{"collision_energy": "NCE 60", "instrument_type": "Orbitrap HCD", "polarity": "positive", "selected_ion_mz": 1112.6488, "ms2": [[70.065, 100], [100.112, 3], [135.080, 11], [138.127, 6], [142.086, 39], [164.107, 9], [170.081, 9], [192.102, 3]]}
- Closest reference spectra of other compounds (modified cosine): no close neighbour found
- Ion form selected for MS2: [M+H]+
- Monoisotopic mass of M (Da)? 1111.6417
- State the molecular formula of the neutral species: C57H89N7O15
- Give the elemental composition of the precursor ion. C57H90N7O15+
- Diagnostic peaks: 70.065 = pyrrolinium (proline/pyrrolidine immonium)
- functional_groups: lactone, amide, lactam, ketone, alcohol, methoxy, benzene ring
- Any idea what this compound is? Didemnin B
- Canonical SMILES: CC1OC(=O)C(Cc2ccc(OC)cc2)N(C)C(=O)C2CCCN2C(=O)C(CC(C)C)NC(=O)C(C)C(=O)C(C(C)C)OC(=O)CC(O)C(C(C)CC)NC(=O)C1NC(=O)C(CC(C)C)N(C)C(=O)C1CCCN1C(=O)C(C)O
